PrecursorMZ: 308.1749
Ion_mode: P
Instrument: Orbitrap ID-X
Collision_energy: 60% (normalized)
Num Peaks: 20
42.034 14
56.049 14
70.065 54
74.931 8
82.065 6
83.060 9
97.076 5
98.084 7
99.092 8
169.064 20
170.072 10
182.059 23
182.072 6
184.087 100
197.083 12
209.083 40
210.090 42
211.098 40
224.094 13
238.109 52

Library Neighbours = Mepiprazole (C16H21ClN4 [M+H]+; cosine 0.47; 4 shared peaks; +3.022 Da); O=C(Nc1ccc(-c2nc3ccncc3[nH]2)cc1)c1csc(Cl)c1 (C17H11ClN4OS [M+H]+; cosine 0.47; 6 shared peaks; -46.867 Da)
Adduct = [M]+
Neutral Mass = 308.1749
Formula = C17H20N6
Groups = tertiary amine; aniline nitrogen; benzene ring; piperazine
Smiles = CN1CCN(c2cc3c(nn2)N2CCN3c3ccccc32)CC1
